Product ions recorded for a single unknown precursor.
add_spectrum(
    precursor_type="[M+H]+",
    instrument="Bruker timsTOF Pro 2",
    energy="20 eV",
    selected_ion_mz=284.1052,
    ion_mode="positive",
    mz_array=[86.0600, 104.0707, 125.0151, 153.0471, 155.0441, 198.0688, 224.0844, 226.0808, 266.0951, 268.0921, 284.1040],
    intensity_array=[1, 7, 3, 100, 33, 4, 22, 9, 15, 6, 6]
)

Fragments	266.0951 C14H17ClNO2+; 224.0844 C12H15ClNO+; 198.0688 C10H13ClNO+; 153.0471 C9H10Cl+; 104.0707 C4H10NO2+
Diagnostic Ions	125.0151 = chlorobenzyl
Formula	C14H18ClNO3
Rdbe	6
Smiles	CC(CC(=O)O)NC(=O)C(C)(C)c1cccc(Cl)c1
